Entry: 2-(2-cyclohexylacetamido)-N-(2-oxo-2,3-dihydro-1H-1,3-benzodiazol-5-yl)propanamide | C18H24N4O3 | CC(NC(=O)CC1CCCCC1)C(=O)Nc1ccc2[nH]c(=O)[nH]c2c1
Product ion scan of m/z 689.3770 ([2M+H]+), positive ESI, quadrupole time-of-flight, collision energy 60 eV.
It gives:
73.026	5
97.101	26	C7H13+
125.096	27	C8H13O+
150.067	54	C7H8N3O+
155.070	4
168.138	100	C10H18NO+
174.085	3
196.133	96	C11H18NO2+
221.107	3
Ion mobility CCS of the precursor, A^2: 263.5
